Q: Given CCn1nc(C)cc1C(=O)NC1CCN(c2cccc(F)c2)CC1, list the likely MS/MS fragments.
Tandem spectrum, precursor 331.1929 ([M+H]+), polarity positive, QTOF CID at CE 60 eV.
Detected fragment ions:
83.060[3] "C4H7N2+"; 95.029[11] "C6H4F+"; 97.044[2] "C6H6F+"; 109.040[100] "C5H5N2O+"; 122.040[15] "C7H5FN+"; 124.056[16] "C7H7FN+"; 136.056[5] "C8H7FN+"; 137.070[13] "C7H9N2O+"; 148.055[3] "C9H7FN+"; 150.072[6] "C9H9FN+"; 162.071[4] "C10H9FN+"; 176.088[3] "C11H11FN+"; 178.103[3] "C11H13FN+"
